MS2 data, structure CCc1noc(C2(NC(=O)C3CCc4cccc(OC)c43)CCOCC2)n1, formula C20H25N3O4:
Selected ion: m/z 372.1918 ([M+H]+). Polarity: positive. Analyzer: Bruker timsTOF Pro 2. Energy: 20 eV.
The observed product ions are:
[100.0765, 0.08] [147.0814, 1.00] [181.0982, 0.04] [198.1246, 0.09] [372.1925, 0.13]
CCS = 184.3
